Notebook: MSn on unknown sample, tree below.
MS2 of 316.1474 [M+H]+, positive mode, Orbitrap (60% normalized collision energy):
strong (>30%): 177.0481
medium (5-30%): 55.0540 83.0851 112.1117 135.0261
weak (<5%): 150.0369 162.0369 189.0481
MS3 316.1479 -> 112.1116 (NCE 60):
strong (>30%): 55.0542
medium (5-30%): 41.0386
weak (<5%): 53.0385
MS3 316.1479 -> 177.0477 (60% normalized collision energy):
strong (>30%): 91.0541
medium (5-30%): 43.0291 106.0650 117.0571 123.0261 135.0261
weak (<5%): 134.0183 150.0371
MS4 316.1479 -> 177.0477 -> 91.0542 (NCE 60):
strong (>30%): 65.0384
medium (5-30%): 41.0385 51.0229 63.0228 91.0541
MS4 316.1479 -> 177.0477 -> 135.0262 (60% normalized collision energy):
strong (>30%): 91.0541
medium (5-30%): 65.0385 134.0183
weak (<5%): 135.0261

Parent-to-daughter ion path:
C17H22N3OS+ -(C10H8N2OS)-> C7H14N+
C17H22N3OS+ -(C8H13NO)-> C9H9N2S+ -(CH2N2)-> C8H7S+
FORMULA: C17H21N3OS
SMILES: c1ccccc1-c1csc(NC(=O)CNC2CCCCC2)n1
